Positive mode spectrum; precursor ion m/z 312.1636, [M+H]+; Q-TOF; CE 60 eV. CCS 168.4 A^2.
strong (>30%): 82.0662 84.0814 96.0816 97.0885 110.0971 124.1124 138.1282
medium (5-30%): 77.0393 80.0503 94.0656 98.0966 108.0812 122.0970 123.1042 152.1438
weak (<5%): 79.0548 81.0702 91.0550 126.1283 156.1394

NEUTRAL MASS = 311.1555
PRECURSOR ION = C16H26NO3S+
FRAGMENTS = 138.1282 C9H16N+; 110.0971 C7H12N+; 96.0816 C6H10N+
DIAGNOSTIC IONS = 84.0814 = tetrahydropyridinium (piperidine type), 77.0393 = phenyl
FORMULA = C16H25NO3S
RDBE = 5
GROUPS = alcohol; tertiary amine; benzene ring; piperidine
SMILES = CCC(O)C1CCCCN1CCS(=O)(=O)c1ccccc1
